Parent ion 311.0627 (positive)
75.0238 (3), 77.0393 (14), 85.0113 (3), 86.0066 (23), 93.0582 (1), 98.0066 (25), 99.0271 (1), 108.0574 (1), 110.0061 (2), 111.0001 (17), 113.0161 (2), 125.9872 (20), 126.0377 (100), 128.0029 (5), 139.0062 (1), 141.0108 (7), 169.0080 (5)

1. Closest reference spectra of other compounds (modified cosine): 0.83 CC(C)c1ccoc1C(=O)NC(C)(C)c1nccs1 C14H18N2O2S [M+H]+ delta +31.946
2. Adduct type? [M+H]+
3. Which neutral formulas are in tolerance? C9H10ClF3N6O (-0.8 ppm), C13H20Cl2O2S (-2.2 ppm), C14H15ClN2O2S (+3.7 ppm), C10H13F2N2O5P (+7.8 ppm), C11H11ClN6O3 (-8.7 ppm); 83 CHNOPSFCl formulas within 10 ppm
4. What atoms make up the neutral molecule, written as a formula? C14H15ClN2O2S
5. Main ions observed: 126.0377 C6H8NS+, 125.9872 C6H3ClO+, 86.0066 C3H4NS+
6. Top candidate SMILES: COc1cc(C(=O)NC(C)(C)c2nccs2)ccc1Cl
7. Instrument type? Bruker timsTOF Pro 2
8. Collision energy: 60 eV
